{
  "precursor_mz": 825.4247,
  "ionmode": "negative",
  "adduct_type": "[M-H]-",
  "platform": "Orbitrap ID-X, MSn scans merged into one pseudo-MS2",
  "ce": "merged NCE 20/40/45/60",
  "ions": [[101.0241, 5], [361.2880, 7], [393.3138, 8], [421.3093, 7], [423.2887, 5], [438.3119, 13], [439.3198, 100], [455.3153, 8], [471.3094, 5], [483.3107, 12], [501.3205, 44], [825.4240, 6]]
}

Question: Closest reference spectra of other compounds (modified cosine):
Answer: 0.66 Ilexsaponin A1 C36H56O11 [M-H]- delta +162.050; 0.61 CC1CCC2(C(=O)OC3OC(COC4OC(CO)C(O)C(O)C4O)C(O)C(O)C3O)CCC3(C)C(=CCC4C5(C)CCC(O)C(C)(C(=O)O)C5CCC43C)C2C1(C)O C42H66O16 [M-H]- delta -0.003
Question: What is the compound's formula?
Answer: C42H66O16
Question: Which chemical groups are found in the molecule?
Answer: carboxylic acid, ester, alcohol, glycoside
Question: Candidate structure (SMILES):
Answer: CC1(C)CCC2(C(=O)OC3OC(COC4OC(CO)C(O)C(O)C4O)C(O)C(O)C3O)CCC3(C)C(=CCC4C5(C)CCC(O)C(C)(C(=O)O)C5CCC43C)C2C1O
Question: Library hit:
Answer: 6-O-Hexopyranosyl-1-O-(3,19,23-trihydroxy-23,28-dioxoolean-12-en-28-yl)hexopyranose
